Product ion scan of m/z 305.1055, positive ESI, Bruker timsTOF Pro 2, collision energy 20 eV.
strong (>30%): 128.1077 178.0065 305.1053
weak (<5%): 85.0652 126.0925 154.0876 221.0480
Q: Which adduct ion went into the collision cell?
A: [M+H]+
Q: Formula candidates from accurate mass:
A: C16H17ClN2O2 (+1.2 ppm), C10H12N10S (+5.0 ppm), C9H19F2N2O5P (-5.7 ppm), C8H14FN8O2P (+6.9 ppm), C8H22Cl2N6S (-7.1 ppm); 55 CHNOPSFCl formulas within 10 ppm
Q: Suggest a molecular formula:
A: C16H17ClN2O2
Q: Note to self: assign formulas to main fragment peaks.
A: 178.0065 C9H5ClNO+, 154.0876 C8H12NO2+, 128.1077 C7H14NO+
Q: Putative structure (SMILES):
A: O=C(c1[nH]c2ccccc2c1Cl)N1CCOC2CCCC21
